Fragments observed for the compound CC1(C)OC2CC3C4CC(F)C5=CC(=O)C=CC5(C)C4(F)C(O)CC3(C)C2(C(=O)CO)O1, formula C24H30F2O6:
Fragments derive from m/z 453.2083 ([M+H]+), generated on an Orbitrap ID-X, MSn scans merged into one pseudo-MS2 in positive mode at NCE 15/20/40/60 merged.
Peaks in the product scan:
TALL (30-100%): 121.0650, 253.1223. MEDIUM (5-30%): 91.0543, 105.0703, 145.0654, 159.0810, 171.0813, 223.1128, 291.1390, 319.1338, 337.1443, 413.1967.
